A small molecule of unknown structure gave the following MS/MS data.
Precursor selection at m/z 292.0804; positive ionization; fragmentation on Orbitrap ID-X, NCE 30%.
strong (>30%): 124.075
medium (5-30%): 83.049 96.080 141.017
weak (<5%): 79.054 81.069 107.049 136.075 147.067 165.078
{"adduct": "[M+H-H2O]+", "formula": "C15H16FNO3S", "smiles": "C(NC(=O)CSc1ccc(F)cc1)C(C)(O)c1ccco1"}
